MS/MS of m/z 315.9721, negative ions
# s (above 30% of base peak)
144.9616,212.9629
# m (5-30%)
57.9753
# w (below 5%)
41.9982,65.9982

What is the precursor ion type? [M-H]-
Proposed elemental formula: C11H9Cl2N3O2S
Parent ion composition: C11H8Cl2N3O2S-
Note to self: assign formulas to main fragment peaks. 144.9616 C6H3Cl2-; 41.9982 CNO-
Characteristic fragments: 41.9982 = cyanate
Candidate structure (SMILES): COCc1nnc(NC(=O)c2c(Cl)cccc2Cl)s1
Library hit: 2,6-dichloro-N-[5-(methoxymethyl)-1,3,4-thiadiazol-2-yl]benzamide
Instrument: Orbitrap ID-X
Energy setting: NCE 60%
